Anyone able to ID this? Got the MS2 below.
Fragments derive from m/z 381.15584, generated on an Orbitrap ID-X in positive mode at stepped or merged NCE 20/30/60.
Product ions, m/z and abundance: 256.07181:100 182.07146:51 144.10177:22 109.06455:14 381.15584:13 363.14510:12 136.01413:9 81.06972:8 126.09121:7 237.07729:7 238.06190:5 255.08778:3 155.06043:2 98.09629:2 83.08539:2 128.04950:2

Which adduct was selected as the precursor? [M+H]+. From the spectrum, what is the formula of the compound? C20H20N4O4. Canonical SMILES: O=C(NC1CCCCC1C(=O)O)c1c[nH]n2c(=O)cc(-c3ccccc3)nc12.
